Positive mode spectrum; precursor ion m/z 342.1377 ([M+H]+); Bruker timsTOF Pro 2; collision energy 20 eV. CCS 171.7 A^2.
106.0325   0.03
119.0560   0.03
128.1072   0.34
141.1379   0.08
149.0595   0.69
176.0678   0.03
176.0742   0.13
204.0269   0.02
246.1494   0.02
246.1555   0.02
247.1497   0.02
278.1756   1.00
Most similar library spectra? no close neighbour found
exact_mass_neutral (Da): 341.1297
Provide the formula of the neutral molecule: C16H23NO5S
Structure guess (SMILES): CCN(CC1CCCO1)S(=O)(=O)Cc1cccc(C(=O)OC)c1
Substance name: methyl 3-({ethyl[(oxolan-2-yl)methyl]sulfamoyl}methyl)benzoate
